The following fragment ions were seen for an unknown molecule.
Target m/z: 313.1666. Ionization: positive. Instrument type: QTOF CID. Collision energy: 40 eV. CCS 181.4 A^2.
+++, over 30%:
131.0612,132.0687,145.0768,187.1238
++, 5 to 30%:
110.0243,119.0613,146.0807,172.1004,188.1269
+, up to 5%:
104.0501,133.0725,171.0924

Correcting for [M+H-H2O]+, the parent compound comes out at 313.1666 + 17.0033 = 330.1699 Da.
38 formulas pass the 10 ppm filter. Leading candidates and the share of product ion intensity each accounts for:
C14H23FN4O4 -1.3 ppm, 99%
C17H22N4O3 +2.1 ppm, 100%
C11H23N8O2P +5.2 ppm, 95%
C10H19FN10O2 +6.8 ppm, 95%
C14H26N4O3S -8.1 ppm, 99%
Equal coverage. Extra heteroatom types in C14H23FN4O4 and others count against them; C17H22N4O3 stands (+2.1 ppm, RDBE 9).
Product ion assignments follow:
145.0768 C9H9N2+, loss of C8H12N2O2
132.0687 C8H8N2+, loss of C9H13N2O2
131.0612 C8H7N2+, loss of C9H14N2O2
119.0613 C7H7N2+, loss of C10H14N2O2
110.0243 C5H4NO2+, loss of C12H17N3
The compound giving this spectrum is 5-cyclopropyl-3-[2-(5-methoxy-1,3-dimethyl-1H-pyrazol-4-yl)pyrrolidine-1-carbonyl]-1,2-oxazole, C17H22N4O3, SMILES COc1c(C2CCCN2C(=O)c2cc(C3CC3)on2)c(C)nn1C.
